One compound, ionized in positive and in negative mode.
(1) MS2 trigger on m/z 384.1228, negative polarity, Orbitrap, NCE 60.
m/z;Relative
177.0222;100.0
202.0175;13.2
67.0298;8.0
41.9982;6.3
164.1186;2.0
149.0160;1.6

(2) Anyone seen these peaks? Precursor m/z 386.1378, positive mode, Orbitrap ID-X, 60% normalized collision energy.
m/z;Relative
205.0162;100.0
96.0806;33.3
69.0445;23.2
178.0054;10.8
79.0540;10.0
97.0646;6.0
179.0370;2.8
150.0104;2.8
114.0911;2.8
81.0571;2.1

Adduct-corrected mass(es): 385.1301 from 384.1228 as [M-H]-, 385.1305 from 386.1378 as [M+H]+.
formula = C19H20ClN5O2
fragments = from the [M-H]- precursor, 202.0175 C10H5ClN3-, 177.0222 C9H6ClN2-, 67.0298 C3H3N2-, 41.9982 CNO-
smiles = O=C(NC1CC(Cn2ccnc2)CC1O)c1cn[nH]c1-c1ccc(Cl)cc1
